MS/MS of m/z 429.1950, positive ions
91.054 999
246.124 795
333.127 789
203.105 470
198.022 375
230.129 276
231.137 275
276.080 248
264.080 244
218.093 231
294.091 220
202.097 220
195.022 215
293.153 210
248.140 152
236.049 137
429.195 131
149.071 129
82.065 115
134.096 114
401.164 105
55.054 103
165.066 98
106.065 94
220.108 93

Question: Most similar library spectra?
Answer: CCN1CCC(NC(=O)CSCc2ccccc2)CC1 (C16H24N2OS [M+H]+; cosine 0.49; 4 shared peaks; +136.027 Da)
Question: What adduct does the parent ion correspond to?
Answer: [M+H]+
Question: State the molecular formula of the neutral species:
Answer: C22H28N4O3S
Question: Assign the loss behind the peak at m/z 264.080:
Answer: C10H15NO
Question: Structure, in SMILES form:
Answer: CCN(Cc1ccccc1)S(=O)(=O)c1c(C)c(-c2nnc(C3CCC3)o2)n(C)c1C
Question: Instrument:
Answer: Orbitrap ID-X
Question: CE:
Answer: 45% (normalized)
